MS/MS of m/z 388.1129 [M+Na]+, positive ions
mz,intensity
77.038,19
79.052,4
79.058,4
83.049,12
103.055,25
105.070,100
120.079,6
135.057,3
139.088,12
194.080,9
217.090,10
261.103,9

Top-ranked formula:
C17H23N3O2S2
Which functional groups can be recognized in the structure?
sulfonamide, benzene ring
What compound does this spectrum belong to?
N-[5-(cyclohexylmethyl)-1,3,4-thiadiazol-2-yl]-1-(2-methylphenyl)methanesulfonamide
Structure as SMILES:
Cc1ccccc1CS(=O)(=O)Nc1nnc(CC2CCCCC2)s1
Instrument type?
Bruker timsTOF Pro 2
Energy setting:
60 eV
CCS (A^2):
200.0
